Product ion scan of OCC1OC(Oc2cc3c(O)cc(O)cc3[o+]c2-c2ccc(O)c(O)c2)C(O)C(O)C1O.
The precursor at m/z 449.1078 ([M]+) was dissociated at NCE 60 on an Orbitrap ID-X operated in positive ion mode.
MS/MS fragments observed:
m/z	Intensity
137.0234	7
213.0550	5
231.0656	2
241.0500	2
287.0556	100
